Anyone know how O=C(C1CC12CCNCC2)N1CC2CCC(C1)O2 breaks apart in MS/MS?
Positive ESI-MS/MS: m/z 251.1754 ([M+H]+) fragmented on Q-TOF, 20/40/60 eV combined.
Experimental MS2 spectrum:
s (> 30 %):
251.1762 [C14H23N2O2+]
m (5–30 %):
222.1496 [C13H20NO2+], 114.0917 [C6H12NO+], 81.0698 [C6H9+], 138.0917 [C8H12NO+], 140.0710 [C7H10NO2+], 109.0649 [C7H9O+], 79.0542 [C6H7+], 96.0809 [C6H10N+]
w (≤ 5 %):
110.0969 [C7H12N+], 82.0289 [C4H4NO+], 77.0387 [C6H5+]
CCS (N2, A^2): 158.1
